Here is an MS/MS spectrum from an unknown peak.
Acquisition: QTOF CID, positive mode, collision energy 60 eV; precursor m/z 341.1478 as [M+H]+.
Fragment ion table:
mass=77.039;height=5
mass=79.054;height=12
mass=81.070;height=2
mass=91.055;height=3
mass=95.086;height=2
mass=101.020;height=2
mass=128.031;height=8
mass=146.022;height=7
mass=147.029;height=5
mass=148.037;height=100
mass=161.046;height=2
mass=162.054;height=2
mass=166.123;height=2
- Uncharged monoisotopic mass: 340.1399
- Report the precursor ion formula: C17H20F3N2O2+
- Main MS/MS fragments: 148.037 C6H5F3N+; 147.029 C6H4F3N+; 146.022 C6H3F3N+; 128.031 C6H4F2N+; 79.054 C6H7+
- The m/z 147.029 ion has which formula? C6H4F3N+
- Assign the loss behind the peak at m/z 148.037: C11H15NO2
- Empirical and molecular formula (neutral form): C17H19F3N2O2
- Anyone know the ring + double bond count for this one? 8
- Moieties: amide, pyridine, morpholine, trifluoromethyl
- Give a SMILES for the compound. O=C(c1ccncc1C(F)(F)F)N1CCOC2(CC3CCC2C3)C1
- Library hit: 4'-[3-(trifluoromethyl)pyridine-4-carbonyl]spiro[bicyclo[2.2.1]heptane-2,2'-morpholine]
